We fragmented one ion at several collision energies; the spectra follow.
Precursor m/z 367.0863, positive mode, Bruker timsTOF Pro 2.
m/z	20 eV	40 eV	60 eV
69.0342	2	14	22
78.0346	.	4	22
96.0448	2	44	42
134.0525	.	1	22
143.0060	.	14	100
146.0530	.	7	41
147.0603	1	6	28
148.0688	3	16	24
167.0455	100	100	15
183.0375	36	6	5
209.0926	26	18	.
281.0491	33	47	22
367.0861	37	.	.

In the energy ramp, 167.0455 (C7H7N2O3+) starts as the base peak and 143.0060 (C7H5ClF+) ends as it.
What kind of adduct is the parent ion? [M+H]+. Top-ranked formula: C17H16ClFN2O4. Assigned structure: O=C1NC(=O)C2CN(C(=O)C3CCOC3c3ccc(Cl)c(F)c3)CC12. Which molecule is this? (3aR,6aS)-5-[(2R,3R)-2-(4-chloro-3-fluorophenyl)oxolane-3-carbonyl]-octahydropyrrolo[3,4-c]pyrrole-1,3-dione.
